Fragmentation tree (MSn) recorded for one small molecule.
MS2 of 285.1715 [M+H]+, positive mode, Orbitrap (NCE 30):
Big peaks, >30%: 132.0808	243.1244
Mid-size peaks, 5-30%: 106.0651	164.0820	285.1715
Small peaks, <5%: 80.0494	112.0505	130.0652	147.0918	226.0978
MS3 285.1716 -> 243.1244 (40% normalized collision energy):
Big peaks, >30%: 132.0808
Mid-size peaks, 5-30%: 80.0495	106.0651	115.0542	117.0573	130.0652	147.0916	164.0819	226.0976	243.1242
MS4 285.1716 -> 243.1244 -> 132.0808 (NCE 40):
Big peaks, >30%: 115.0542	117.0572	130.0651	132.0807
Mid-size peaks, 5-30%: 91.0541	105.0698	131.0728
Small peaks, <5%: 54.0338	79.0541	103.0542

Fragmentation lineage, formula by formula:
C16H21N4O+ -(C3H6)-> C13H15N4O+ -(C4H5N3O)-> C9H10N+
Question: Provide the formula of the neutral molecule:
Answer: C16H20N4O
Question: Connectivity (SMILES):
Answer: CC(C)Oc1nccnc1N1CCCC1c1cccnc1
